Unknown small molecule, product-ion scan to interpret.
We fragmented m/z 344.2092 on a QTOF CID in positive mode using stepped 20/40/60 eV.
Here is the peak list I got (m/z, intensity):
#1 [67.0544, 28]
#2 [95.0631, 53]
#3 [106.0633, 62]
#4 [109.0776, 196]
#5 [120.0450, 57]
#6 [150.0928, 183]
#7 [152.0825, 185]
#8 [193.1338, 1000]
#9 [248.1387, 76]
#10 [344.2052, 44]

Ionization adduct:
[M+H]+
Which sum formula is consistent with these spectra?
C18H25N5O2
Enter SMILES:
c1cccc(N2CCN(C(=O)NCc3cc(C)nn3C)CC2)c1OC
